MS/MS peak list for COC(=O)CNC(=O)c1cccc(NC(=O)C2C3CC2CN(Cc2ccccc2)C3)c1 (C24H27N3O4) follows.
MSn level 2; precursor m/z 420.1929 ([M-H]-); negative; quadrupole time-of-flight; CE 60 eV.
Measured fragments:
175.052   1000 C9H7N2O2-; 147.055   285; 131.063   113 C8H7N2-; 92.051   87 C6H6N-; 201.028   65; 145.043   61 C8H5N2O-; 330.162   58 C21H20N3O-; 207.073   54; 174.052   53; 157.043   50 C9H5N2O-; 94.029   49 C5H4NO-; 148.038   45
CCS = 204.0
